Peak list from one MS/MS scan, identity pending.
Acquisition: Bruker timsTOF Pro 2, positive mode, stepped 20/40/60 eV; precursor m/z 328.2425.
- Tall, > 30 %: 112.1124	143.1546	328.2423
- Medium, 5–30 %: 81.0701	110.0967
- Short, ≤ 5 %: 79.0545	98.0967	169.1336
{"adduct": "[M+H]+", "formula": "C17H33N3OS", "smiles": "CCSC1CCCC(NC(=O)N(C)CC2CCCN(C)C2)C1"}
